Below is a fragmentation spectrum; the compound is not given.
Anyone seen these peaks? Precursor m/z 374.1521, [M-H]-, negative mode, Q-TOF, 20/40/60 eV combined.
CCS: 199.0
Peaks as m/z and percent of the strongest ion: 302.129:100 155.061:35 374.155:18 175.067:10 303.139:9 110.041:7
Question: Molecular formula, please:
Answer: C19H22FN3O4
Question: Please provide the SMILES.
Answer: Cc1c(C(=O)N(CCC(=O)O)C2CCOCC2)cnn1-c1ccccc1F
Question: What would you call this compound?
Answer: 3-{1-[1-(2-fluorophenyl)-5-methyl-1H-pyrazol-4-yl]-N-(oxan-4-yl)formamido}propanoic acid
